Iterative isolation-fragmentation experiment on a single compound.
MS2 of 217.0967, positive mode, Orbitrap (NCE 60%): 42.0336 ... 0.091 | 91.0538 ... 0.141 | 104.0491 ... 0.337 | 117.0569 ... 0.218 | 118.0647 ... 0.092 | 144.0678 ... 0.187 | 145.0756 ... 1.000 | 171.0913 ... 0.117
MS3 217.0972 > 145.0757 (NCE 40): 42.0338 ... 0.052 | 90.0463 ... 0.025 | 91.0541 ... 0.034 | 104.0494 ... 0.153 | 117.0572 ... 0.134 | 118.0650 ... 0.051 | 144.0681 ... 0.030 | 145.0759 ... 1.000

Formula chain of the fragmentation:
C12H13N2O2+ -(C3H4O2)-> C9H9N2+
What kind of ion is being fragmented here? [M+H]+. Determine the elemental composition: C12H12N2O2. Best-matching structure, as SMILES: n1ccn(C(C)C(=O)O)c1-c1ccccc1.
